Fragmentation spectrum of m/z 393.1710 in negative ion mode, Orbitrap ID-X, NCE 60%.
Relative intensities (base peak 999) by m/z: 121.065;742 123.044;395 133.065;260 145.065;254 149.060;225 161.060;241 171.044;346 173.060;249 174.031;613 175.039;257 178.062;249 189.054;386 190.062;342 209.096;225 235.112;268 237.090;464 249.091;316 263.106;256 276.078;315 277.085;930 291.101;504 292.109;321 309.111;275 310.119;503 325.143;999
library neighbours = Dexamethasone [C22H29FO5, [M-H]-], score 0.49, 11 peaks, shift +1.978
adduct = [M-H]-
formula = C21H27FO6
fragments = 325.143 C20H21O4-; 310.119 C19H18O4-; 171.044 C11H7O2-; 123.044 C7H7O2-; 121.065 C8H9O-
class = Steroids and steroid derivatives / Hydroxysteroids
groups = ketone; alcohol; steroid-type tetracycle
smiles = CC12C=CC(=O)C=C1CCC1C3CC(O)C(O)(C(=O)CO)C3(C)CC(O)C12F
name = triamcinolone
